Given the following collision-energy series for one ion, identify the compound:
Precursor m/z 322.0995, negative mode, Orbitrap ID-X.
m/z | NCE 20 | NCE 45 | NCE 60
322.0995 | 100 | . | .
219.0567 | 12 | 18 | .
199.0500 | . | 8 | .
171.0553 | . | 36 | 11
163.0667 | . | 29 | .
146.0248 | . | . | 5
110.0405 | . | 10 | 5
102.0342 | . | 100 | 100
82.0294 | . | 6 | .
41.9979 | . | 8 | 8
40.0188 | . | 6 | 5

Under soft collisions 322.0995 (C18H13FN3O2-) leads; under hard collisions 102.0342 (C7H4N-) leads.
ADDUCT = [M-H]-
FRAGMENTS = 171.0553 C10H7N2O-, 163.0667 C9H8FN2-, 102.0342 C7H4N-
FORMULA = C18H14FN3O2
SMILES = N#Cc1ccc(C(=O)NC2CCN(c3ccc(F)cc3)C2=O)cc1
NAME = 4-cyano-N-[1-(4-fluorophenyl)-2-oxopyrrolidin-3-yl]benzamide
